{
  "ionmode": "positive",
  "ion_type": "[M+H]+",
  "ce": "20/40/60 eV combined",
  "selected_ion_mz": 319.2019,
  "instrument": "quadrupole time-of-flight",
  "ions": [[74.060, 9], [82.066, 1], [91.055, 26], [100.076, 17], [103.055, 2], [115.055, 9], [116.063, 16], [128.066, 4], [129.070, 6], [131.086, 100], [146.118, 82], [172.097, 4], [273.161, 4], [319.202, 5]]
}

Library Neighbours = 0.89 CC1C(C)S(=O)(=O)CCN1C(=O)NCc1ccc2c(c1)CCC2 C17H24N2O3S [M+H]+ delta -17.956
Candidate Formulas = C18H26N2O3 (+0.9 ppm), C11H26N8OS (-1.3 ppm), C12H27N6O2P (+4.1 ppm), C18H26F4 (-7.7 ppm); 17 CHNOPSFCl formulas within 10 ppm
Formula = C18H26N2O3
Fragments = 146.118 C7H16NO2+, 131.086 C10H11+, 129.070 C10H9+, 116.063 C9H8+, 115.055 C9H7+, 100.076 C5H10NO+, 91.055 C7H7+, 74.060 C3H8NO+
Diagnostic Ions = 100.076 = methylene-morpholinium; 91.055 = benzyl/tropylium
Smiles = C1CC1c1ccc(CNC(=O)N2CCOC(COCC)C2)cc1
